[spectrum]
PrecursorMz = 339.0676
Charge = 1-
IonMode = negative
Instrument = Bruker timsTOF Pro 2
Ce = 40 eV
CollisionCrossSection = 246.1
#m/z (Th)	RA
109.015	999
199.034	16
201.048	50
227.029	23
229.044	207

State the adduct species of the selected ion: [M-H]-. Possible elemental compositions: C15H12N6O2S (+1.9 ppm), C9H15Cl2FN8O (+5.5 ppm), C10H15F6N2O2P (-7.8 ppm); 116 CHNOPSFCl formulas within 10 ppm. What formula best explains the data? C15H12N6O2S. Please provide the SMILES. c1(-c2nc(C)c3c(C)c(C(=O)Nc4nnc[nH]4)sc3n2)ccco1.
